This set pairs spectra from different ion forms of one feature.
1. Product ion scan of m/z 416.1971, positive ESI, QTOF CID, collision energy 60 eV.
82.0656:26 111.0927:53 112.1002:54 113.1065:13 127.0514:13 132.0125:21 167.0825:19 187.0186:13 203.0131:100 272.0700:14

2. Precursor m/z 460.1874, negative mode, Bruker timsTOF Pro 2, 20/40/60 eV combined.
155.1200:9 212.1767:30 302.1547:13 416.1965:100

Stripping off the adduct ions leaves 415.1898 from 416.1971 as [M+H]+, 415.1892 from 460.1874 as [M+HCOO]-.
formula: C17H29N5O5S
fragments: from the [M+H]+ precursor, 272.0700 C10H14N3O4S+; 132.0125 C4H6NO2S+; 112.1002 C6H12N2+; 111.0927 C6H11N2+; 82.0656 C5H8N+
smiles: Cn1cc(S(=O)(=O)N2CCCN(CC(=O)NC(C)(C)C)CC2)c(=O)n(C)c1=O
